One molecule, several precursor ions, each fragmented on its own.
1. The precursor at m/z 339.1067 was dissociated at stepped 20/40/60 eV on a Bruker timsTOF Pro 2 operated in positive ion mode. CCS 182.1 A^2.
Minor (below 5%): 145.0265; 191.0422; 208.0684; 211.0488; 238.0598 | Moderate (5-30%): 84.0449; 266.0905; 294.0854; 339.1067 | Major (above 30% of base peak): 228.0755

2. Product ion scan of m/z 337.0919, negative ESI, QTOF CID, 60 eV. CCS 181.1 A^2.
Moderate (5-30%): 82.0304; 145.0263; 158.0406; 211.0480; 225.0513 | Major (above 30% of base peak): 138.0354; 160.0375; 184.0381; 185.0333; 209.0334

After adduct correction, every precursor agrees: 338.0994 from 339.1067 as [M+H]+, 338.0992 from 337.0919 as [M-H]-.
Neutral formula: C15H13F3N4O2. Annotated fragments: from the [M+H]+ precursor, 294.0854 C14H11F3N3O+; 266.0905 C13H11F3N3+; 228.0755 C10H9F3N3+; 84.0449 C4H6NO+. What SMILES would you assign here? O=C1CCC(C(=O)Nc2ccn(-c3cccc(C(F)(F)F)c3)n2)N1.
